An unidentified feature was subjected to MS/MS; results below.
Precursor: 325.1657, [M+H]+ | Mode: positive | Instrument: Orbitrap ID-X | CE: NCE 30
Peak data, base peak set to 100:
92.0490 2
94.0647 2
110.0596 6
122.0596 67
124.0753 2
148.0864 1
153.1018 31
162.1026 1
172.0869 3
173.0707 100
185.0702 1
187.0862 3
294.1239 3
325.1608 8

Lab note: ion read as [M+H]+, so M = 325.1657 - 1.0073 = 324.1584 Da.
18 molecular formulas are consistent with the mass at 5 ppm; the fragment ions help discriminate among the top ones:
C18H20N4O2 -0.6 ppm, 100%
C11H17FN10O +4.1 ppm, 99%
C15H21FN4O3 -4.1 ppm, 100%
Coverage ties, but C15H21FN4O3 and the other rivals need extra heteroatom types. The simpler C18H20N4O2 is right (-0.6 ppm; RDBE 11).
Going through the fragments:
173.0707 C10H9N2O+, loss of C8H12N2O
172.0869 C10H10N3+, loss of C8H11NO2
153.1018 C8H13N2O+, loss of C10H8N2O
122.0596 C7H8NO+, loss of C11H13N3O
110.0596 C6H8NO+, loss of C12H13N3O
Which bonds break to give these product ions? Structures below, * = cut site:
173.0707 *C(=O)CCc1nc2ccccc2[nH]1
153.1018 *N(C)Cc1cccnc1OC
122.0596 *Cc1cccnc1OC
110.0596 *c1cccnc1OC
We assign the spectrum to 3-(1H-1,3-BENZODIAZOL-2-YL)-N-[(2-METHOXYPYRIDIN-3-YL)METHYL]-N-METHYLPROPANAMIDE, formula C18H20N4O2, SMILES COc1ncccc1CN(C)C(=O)CCc1nc2ccccc2[nH]1.
Caveat: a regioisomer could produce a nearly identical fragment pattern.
